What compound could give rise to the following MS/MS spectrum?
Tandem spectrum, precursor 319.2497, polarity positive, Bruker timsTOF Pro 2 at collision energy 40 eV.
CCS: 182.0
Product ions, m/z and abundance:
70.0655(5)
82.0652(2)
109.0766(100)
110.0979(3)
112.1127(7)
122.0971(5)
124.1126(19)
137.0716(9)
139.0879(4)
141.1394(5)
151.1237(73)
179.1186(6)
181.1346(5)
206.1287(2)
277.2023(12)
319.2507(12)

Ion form [M+H]+; neutral M computed as 319.2497 - 1.0073 = 318.2424.
Elemental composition C18H30N4O (+1.5 ppm, RDBE 6), picked from 9 formulas within 10 ppm.
Can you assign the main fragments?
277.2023 C15H25N4O+, loss of propene (C3H6)
179.1186 C10H15N2O+, loss of C8H16N2
151.1237 C9H15N2+, loss of C9H16N2O
141.1394 C8H17N2+, loss of C10H14N2O
137.0716 C7H9N2O+, loss of C11H22N2
124.1126 C8H14N+, loss of C10H17N3O
112.1127 C7H14N+, loss of C11H17N3O
109.0766 C6H9N2+, loss of C12H22N2O
70.0655 C4H8N+, loss of C14H23N3O; pyrrolinium (proline/pyrrolidine immonium)
Fragment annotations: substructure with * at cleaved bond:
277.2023 *N1CCC(CNC(=O)Cc2c(C)nn(C(C)C)c2C)C1
179.1186 *C(=O)Cc1c(C)nn(C(C)C)c1C
151.1237 *Cc1c(C)nn(C(C)C)c1C
141.1394 *NCC1CCN(C2CC2)C1
The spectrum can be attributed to N-[(1-cyclopropylpyrrolidin-3-yl)methyl]-2-[3,5-dimethyl-1-(propan-2-yl)-1H-pyrazol-4-yl]acetamide, C18H30N4O, Cc1nn(C(C)C)c(C)c1CC(=O)NCC1CCN(C2CC2)C1.
